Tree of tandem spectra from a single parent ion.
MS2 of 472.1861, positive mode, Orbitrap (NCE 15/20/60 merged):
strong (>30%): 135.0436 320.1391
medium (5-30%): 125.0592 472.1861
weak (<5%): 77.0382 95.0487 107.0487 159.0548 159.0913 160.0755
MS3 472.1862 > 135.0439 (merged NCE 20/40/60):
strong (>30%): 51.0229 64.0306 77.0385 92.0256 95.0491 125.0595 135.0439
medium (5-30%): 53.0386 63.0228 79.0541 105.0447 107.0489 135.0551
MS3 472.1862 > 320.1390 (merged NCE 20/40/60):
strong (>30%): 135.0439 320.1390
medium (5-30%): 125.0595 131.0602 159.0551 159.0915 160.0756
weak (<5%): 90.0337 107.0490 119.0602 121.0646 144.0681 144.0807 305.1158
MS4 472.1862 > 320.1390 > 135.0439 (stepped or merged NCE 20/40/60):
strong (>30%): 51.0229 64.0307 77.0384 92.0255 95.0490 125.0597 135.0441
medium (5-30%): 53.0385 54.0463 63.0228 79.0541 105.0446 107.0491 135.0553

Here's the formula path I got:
C27H26N3O5+ -(C19H19N3O3)-> C8H7O2+
C27H26N3O5+ -(C8H8O3)-> C19H18N3O2+ -(C11H11N3)-> C8H7O2+
Question: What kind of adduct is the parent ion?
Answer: [M+H]+
Question: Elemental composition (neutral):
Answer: C27H25N3O5
Question: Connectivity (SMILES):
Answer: COc1cccc(C(=O)N(C(=O)c2cccc(OC)c2)c2c(C)n(C)n(-c3ccccc3)c2=O)c1
